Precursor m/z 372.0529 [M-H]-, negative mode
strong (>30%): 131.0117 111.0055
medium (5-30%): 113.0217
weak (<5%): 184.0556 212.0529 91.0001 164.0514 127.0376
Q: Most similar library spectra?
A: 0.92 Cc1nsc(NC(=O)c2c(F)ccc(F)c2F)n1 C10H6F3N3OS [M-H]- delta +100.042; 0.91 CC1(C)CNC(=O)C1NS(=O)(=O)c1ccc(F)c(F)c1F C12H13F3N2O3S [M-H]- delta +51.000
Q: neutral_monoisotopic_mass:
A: 373.0596
Q: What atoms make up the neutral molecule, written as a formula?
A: C16H14F3NO4S
Q: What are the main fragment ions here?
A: 131.0117 C6H2F3-; 111.0055 C6HF2-
Q: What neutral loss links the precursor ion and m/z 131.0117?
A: C10H11NO4S
Q: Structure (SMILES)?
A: CC(NS(=O)(=O)c1ccc(F)c(F)c1F)c1ccc2c(c1)OCCO2
Q: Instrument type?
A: Bruker timsTOF Pro 2
Q: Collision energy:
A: 60 eV
Q: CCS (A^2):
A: 174.7
